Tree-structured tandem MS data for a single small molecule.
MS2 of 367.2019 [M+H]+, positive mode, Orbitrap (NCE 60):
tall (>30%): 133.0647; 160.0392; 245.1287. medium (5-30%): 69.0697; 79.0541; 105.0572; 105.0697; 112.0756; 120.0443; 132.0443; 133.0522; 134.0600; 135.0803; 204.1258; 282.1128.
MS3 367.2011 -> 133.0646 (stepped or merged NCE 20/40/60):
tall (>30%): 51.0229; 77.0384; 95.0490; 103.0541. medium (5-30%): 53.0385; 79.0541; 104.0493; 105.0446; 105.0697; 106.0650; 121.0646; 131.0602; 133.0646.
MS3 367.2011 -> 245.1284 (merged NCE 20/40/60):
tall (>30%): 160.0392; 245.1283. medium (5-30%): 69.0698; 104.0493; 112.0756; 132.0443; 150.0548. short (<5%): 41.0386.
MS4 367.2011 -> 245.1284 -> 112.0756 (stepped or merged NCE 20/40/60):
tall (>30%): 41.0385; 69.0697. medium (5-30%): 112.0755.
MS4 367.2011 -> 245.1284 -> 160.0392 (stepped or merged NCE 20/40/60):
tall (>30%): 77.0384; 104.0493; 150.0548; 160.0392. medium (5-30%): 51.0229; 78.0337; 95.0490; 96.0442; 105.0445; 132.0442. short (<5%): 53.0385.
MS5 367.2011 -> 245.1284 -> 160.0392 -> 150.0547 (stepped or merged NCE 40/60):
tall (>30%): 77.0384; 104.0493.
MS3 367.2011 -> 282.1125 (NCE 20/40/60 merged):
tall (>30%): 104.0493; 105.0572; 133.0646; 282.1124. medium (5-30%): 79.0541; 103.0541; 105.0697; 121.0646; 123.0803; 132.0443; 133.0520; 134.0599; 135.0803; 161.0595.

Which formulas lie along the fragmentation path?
C22H27N2O3+ -(C13H18N2O2)-> C9H9O+
C22H27N2O3+ -(C8H10O)-> C14H17N2O2+ -(C8H7NO)-> C6H10NO+
C22H27N2O3+ -(C8H10O)-> C14H17N2O2+ -(C5H11N)-> C9H6NO2+
C22H27N2O3+ -(C5H11N)-> C17H16NO3+
{"formula": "C22H26N2O3", "smiles": "CCc1cccc(OCC(=O)Nc2cccc(C(=O)N3CCCCC3)c2)c1"}
